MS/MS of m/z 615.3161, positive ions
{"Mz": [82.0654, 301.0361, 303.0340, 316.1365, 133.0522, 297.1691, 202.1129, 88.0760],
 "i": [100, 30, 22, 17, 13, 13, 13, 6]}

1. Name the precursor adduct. [2M+Na]+
2. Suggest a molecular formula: C17H20N4O
3. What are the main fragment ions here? 133.0522 C6H5N4+, 82.0654 C5H8N+
4. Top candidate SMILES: Cn1cc(NC(=O)N2CC3(CCC3)C2c2ccccc2)cn1
5. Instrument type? Bruker timsTOF Pro 2
6. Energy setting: 60 eV
7. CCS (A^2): 247.0
